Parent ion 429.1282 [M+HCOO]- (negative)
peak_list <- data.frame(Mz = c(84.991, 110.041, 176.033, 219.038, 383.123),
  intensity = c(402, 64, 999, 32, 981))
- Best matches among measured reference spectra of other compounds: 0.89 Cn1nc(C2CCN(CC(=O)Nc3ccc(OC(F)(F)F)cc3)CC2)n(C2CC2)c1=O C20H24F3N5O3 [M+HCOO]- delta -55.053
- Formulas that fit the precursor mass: C10H21ClF4N6O3 (0.0 ppm), C18H19F3N2O4 (+0.8 ppm), C11H22FN6O6P (-5.9 ppm); 134 CHNOPSFCl formulas within 10 ppm
- Formula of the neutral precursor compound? C18H19F3N2O4
- MS2 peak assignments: 383.123 C18H18F3N2O4-; 219.038 C8H6F3N2O2-; 176.033 C7H5F3NO-; 84.991 CF3O-
- Best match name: 3-[2-(3,4-dimethoxyphenyl)ethyl]-1-[4-(trifluoromethoxy)phenyl]urea
- Tentative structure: COc1ccc(CCNC(=O)Nc2ccc(OC(F)(F)F)cc2)cc1OC
- Which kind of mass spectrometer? Bruker timsTOF Pro 2
- CE: 20/40/60 eV combined
- Collision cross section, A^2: 194.6
